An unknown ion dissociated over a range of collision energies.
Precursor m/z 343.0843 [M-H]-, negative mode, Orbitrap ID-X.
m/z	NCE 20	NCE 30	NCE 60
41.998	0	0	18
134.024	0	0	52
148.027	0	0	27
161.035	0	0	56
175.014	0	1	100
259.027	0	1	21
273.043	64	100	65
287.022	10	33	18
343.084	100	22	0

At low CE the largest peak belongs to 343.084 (C18H16ClN2O3-); by high CE, 175.014 (C8H3N2O3-) is largest.
Main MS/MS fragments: 287.022 C14H8ClN2O3-; 273.043 C14H10ClN2O2-; 259.027 C13H8ClN2O2-; 175.014 C8H3N2O3-; 161.035 C8H5N2O2-; 148.027 C7H4N2O2-; 134.024 C7H4NO2-; 41.998 CNO-. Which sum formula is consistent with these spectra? C18H17ClN2O3. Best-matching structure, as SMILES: CC1(C)COc2cc(NC(=O)c3cccc(Cl)c3)ccc2NC1=O.
